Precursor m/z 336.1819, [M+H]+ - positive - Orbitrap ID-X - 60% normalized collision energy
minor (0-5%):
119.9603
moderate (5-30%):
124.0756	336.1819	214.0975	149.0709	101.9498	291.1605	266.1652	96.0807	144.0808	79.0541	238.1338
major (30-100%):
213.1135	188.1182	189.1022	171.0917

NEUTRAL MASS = 335.1746
FORMULA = C19H21N5O
CLASS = Organoheterocyclic compounds > Diazanaphthalenes > Benzodiazines
GROUPS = aniline nitrogen; benzene ring; pyrimidine
SMILES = Cc1cc(C)c2nc(Nc3nc(=O)c4c([nH]3)CCCC4)nc(C)c2c1
NAME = 2-[(4,6,8-trimethylquinazolin-2-yl)amino]-3,4,5,6,7,8-hexahydroquinazolin-4-one
